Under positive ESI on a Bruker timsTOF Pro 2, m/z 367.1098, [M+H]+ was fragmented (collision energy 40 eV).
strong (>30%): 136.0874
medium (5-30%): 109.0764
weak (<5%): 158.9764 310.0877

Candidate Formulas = C21H19O4P (+1.2 ppm), C12H16F6N2O4 (+3.0 ppm), C17H20Cl2N4O (+3.0 ppm), C12H17ClF6N4 (-5.7 ppm), C16H11FN8O2 (+9.9 ppm); 137 CHNOPSFCl formulas within 10 ppm
Formula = C17H20Cl2N4O
Precursor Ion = C17H21Cl2N4O+
Groups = amide, secondary amine, benzene ring, pyrazole, aryl chloride
Name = N-[3-(2,6-dichlorophenyl)propyl]-1-methyl-1H,4H,5H,6H,7H-pyrazolo[4,3-c]pyridine-4-carboxamide
Smiles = Cn1ncc2c1CCNC2C(=O)NCCCc1c(Cl)cccc1Cl
